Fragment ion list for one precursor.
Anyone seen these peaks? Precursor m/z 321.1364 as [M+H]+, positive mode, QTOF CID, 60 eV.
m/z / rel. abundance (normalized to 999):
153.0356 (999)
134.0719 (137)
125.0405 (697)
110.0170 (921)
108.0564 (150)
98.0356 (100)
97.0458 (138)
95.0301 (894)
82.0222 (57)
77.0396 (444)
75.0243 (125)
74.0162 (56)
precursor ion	C15H18FN4O3+
formula	C15H17FN4O3
rdbe	9
smiles	COc1cccc(C(=O)NCC2CCC(c3ncn[nH]3)O2)c1F
